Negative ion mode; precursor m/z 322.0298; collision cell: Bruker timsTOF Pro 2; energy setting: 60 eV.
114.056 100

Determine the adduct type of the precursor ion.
[M-H]-
Anyone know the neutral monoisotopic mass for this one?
323.0383
From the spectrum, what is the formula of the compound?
C15H14ClNO3S
Putative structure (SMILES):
O=C(O)C1CCCN1C(=O)Cc1csc2ccc(Cl)cc12
